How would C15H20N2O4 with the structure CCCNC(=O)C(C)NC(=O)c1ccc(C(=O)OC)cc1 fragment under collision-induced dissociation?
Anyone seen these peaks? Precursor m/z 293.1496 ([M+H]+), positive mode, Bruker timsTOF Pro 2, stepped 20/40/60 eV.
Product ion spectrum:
M/Z	Abund	label
75.023	8	C6H3+
77.039	3	C6H5+
103.018	21	C7H3O+
119.013	7	C7H3O2+
120.021	6	C7H4O2+
135.045	26	C8H7O2+
163.040	100	C9H7O3+
206.082	26	C11H12NO3+
